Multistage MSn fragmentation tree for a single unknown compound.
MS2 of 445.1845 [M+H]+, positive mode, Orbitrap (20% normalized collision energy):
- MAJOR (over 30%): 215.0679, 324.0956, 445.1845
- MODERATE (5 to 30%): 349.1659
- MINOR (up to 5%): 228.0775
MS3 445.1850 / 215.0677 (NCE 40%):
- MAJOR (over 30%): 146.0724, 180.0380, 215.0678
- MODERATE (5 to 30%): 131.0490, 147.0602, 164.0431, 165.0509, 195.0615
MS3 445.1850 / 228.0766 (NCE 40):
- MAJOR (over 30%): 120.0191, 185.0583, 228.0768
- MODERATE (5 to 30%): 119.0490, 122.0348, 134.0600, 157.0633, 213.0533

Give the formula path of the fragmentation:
C23H24F3N4O2+, minus C12H14N4O gives C11H10F3O+
C23H24F3N4O2+, minus C11H14F3N gives C12H10N3O2+
Q: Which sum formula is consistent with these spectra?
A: C23H23F3N4O2
Q: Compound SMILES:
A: COc1ccc(C2CC(C(F)(F)F)n3ncc(C(=O)NCCc4ccccc4)c3N2)cc1
